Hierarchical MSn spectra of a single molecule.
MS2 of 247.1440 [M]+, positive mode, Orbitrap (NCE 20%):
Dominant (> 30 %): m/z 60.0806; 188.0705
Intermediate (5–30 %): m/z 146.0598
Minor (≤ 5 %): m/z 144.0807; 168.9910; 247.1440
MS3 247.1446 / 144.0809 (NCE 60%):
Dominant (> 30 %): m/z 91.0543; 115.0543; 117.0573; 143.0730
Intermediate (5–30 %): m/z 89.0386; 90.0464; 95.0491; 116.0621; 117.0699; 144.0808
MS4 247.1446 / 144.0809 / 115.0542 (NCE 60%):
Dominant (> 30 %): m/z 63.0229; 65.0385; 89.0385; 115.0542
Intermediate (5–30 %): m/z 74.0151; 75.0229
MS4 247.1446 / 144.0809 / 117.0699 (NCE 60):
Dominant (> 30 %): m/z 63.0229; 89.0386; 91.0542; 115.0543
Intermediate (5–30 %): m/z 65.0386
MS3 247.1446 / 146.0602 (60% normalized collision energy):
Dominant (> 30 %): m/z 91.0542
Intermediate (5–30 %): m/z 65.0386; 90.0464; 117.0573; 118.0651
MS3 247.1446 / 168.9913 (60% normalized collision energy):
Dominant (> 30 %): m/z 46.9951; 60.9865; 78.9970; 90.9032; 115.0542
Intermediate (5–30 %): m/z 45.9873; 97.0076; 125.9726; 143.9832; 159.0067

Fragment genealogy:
C14H19N2O2+, minus C4H9NO2 gives C10H10N+, minus CH3N gives C9H7+
C14H19N2O2+, minus C4H9NO2 gives C10H10N+, minus CHN gives C9H9+
Question: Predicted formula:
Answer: C14H19N2O2+
Question: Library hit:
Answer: Hypaphorine
Question: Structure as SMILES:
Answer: C[N+](C)(C)C(Cc1c[nH]c2ccccc12)C(=O)O
Question: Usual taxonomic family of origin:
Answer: Fabaceae
